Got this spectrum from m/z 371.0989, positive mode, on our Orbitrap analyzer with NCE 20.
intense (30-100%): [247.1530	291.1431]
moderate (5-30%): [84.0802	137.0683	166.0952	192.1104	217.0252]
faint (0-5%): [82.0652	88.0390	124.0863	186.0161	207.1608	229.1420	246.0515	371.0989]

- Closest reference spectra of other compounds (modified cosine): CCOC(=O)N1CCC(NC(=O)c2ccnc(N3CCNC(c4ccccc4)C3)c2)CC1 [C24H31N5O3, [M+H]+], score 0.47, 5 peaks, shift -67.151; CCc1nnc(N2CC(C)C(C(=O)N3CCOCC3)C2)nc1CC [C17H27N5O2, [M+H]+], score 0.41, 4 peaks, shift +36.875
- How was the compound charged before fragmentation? [M+Na]+
- What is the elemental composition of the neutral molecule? C12H20N4O6S
- Top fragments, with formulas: 291.1431 C12H20N4NaO3+, 247.1530 C11H20N4NaO+, 192.1104 C8H15N3NaO+
- Structure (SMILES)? O=C(NC1CCNCC1)C1CCC2CN1C(=O)N2OS(=O)(=O)O
- Name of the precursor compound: Relebactam
